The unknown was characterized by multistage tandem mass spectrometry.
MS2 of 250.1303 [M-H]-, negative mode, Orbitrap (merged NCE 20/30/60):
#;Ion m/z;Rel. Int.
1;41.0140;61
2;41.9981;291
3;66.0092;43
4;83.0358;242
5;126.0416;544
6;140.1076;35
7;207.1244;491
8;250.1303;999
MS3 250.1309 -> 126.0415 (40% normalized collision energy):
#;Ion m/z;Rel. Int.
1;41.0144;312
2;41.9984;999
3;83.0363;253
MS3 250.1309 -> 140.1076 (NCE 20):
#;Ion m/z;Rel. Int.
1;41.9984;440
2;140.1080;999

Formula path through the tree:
C11H16N5O2- -(C8H12O)-> C3H4N5O-
C11H16N5O2- -(C3H2N4O)-> C8H14NO-
{"formula": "C11H17N5O2", "smiles": "C(N)(=O)c1n[nH]nc1NC(=O)CCC1CCCC1"}
